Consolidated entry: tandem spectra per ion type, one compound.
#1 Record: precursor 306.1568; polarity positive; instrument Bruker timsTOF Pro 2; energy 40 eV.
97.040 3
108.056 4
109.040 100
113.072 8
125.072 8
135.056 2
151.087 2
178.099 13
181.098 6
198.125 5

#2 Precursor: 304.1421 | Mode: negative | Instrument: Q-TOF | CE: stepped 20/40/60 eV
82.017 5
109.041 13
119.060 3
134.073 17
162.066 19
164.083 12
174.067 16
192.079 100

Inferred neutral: 305.1495 from 306.1568 as [M+H]+, 305.1494 from 304.1421 as [M-H]-
FORMULA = C14H19N5O3
FRAGMENTS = from the [M-H]- precursor, 192.079 C9H10N3O2-, 174.067 C9H8N3O-, 162.066 C8H8N3O-, 134.073 C7H8N3-, 109.041 C5H5N2O-
SMILES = CCn1cc(OC2COCC2NC(=O)c2n[nH]cc2C)cn1
